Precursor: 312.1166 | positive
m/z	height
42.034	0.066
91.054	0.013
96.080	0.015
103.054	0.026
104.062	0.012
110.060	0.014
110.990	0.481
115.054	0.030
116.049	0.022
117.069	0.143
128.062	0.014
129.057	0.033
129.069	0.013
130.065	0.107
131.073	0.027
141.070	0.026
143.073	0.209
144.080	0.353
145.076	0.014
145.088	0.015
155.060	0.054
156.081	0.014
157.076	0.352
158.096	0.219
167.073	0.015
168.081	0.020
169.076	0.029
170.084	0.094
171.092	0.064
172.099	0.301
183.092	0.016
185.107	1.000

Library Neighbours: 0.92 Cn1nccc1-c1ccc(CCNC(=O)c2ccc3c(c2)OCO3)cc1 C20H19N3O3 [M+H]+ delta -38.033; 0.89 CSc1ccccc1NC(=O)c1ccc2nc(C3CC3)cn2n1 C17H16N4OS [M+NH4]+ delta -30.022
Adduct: [M+H]+
Neutral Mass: 311.1092
Formula: C17H17N3OS
Smiles: Cn1nccc1-c1ccc(CCNC(=O)c2ccsc2)cc1
Instrument: Orbitrap ID-X
Collision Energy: NCE 60%
